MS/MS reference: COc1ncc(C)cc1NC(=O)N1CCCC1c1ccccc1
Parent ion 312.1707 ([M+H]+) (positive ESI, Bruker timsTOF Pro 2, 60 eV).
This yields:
78.0350	7
79.0426	10
91.0548	29
94.0531	12
105.0453	22
106.0531	13
109.0769	3
115.0548	3
116.0624	7
121.0405	6
122.0479	8
129.0705	4
131.0863	7
133.0405	5
150.0430	100
165.0665	11
